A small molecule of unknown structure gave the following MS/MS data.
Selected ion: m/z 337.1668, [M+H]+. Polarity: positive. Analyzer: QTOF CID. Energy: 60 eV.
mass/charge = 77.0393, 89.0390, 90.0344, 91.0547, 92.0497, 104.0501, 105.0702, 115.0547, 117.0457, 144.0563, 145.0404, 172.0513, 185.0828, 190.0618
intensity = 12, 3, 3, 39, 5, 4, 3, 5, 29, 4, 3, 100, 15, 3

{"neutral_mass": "336.1586", "diagnostic_ions": "91.0547 = benzyl/tropylium; 77.0393 = phenyl", "formula": "C19H20N4O2", "rdbe": "12", "groups": "amide, alcohol, benzene ring", "smiles": "c1cccc(CC(CO)N(C)C(=O)c2ncn(-c3ccccc3)n2)c1"}
